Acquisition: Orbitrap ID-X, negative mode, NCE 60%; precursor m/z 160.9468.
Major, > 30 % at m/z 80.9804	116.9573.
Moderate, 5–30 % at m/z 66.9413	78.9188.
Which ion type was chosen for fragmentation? [M-H]-. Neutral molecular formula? C5H3ClO2S. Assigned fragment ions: 116.9573 C4H2ClS-, 80.9804 C4HS-.
